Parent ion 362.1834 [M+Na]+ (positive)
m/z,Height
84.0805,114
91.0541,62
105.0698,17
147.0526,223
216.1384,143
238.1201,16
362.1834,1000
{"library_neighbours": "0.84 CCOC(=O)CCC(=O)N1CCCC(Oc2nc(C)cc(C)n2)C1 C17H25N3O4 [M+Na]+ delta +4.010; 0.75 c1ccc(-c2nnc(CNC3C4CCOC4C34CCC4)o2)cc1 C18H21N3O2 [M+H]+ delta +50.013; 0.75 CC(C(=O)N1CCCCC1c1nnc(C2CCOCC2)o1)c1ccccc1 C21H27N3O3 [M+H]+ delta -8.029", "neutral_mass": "339.1947", "formula": "C20H25N3O2", "precursor_ion": "C20H25N3NaO2+", "smiles": "Cc1cc(C)nc(OC2CCCN(C(=O)CCc3ccccc3)C2)n1", "instrument": "Orbitrap ID-X, MSn scans merged into one pseudo-MS2", "collision_energy": "merged NCE 20/40/45/60"}
